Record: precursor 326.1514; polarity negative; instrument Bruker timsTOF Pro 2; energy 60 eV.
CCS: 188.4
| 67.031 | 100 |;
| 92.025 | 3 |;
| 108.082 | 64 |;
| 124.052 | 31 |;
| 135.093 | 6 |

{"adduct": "[M-H]-", "candidate_formulas": "C18H21N3O3 (+1.2 ppm), C11H27ClN5O2P (-1.3 ppm), C16H26NO4P (-3.9 ppm), C17H26ClNO3 (-4.4 ppm), C10H26ClN7OS (-6.5 ppm); 38 CHNOPSFCl formulas within 10 ppm", "formula": "C18H21N3O3", "smiles": "CN(Cc1ccc(C(=O)O)cc1)C(=O)c1ccnn1C1CCCC1"}
